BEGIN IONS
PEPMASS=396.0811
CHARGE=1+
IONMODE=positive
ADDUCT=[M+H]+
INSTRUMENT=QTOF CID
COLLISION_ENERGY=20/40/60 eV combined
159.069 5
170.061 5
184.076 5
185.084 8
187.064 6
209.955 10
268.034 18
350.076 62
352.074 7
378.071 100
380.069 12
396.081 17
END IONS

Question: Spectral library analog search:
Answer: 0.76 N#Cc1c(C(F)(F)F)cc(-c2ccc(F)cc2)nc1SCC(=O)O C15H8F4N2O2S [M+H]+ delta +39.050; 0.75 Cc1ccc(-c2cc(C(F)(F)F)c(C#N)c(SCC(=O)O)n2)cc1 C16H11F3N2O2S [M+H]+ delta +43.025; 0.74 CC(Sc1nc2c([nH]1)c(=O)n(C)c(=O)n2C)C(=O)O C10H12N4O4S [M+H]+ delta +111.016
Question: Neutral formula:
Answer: C18H22BrNO4
Question: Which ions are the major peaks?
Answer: 378.071 C18H21BrNO3+, 350.076 C17H21BrNO2+, 268.034 C12H15BrNO+, 209.955 C8H5BrNO+, 187.064 C11H9NO2+, 185.084 C12H11NO+, 184.076 C12H10NO+, 170.061 C11H8NO+
Question: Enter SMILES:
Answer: CC(CC(=O)O)CC(=O)N1CC2(CCOCC2)c2ccc(Br)cc21
Question: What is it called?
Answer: 5-{6-bromo-1,2-dihydrospiro[indole-3,4'-oxan]-1-yl}-3-methyl-5-oxopentanoic acid
